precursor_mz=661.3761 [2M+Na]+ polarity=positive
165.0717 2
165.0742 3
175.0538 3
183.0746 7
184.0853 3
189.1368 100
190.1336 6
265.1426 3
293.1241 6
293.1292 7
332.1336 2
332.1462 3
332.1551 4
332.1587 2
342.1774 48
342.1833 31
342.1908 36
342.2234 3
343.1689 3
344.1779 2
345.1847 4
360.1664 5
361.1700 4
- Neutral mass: 319.1930
- Neutral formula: C14H29N3O3S
- Sum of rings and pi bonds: 2
- In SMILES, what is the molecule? CCN(CC)S(=O)(=O)NCCNC(=O)CC1CCCCC1
- Name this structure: 2-cyclohexyl-N-{2-[(diethylsulfamoyl)amino]ethyl}acetamide
- MS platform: Bruker timsTOF Pro 2
- Energy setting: 60 eV
- CCS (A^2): 253.8
